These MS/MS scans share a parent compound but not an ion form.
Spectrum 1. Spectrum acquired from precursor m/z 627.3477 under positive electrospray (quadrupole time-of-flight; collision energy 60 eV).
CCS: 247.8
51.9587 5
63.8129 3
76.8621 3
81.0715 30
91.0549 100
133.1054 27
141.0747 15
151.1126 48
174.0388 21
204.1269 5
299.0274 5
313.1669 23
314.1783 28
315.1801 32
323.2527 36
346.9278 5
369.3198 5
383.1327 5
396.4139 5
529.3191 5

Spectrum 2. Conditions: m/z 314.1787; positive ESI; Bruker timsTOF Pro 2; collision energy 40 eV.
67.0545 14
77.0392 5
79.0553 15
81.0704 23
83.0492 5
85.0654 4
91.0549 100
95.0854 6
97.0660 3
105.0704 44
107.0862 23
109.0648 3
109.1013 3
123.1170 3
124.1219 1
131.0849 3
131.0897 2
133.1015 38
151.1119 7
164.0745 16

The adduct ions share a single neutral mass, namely 313.1702 from 627.3477 as [2M+H]+, 313.1714 from 314.1787 as [M+H]+.
Give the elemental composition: C16H27NO3S
Fragment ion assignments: from the [M+H]+ precursor, 133.1015 C10H13+; 107.0862 C8H11+; 105.0704 C8H9+; 91.0549 C7H7+; 81.0704 C6H9+
Annotated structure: C1CCCCC1C1CC1C(=O)NCC1CCCCS1(=O)=O
